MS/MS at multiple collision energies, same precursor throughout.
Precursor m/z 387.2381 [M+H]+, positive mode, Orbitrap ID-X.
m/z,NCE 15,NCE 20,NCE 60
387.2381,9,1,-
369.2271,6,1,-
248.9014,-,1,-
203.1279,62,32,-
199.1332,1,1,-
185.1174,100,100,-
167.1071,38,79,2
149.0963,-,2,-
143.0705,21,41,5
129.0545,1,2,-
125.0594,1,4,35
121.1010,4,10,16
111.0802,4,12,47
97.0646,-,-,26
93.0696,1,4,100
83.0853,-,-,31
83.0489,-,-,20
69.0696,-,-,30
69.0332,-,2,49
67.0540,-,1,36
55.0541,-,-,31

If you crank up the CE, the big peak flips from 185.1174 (C10H17O3+) to 93.0696 (C7H9+).
- So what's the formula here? C20H34O7
- Canonical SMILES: CC(O)CC1CCC(C(C)C(=O)OC(C)CC2CCC(C(C)C(=O)O)O2)O1
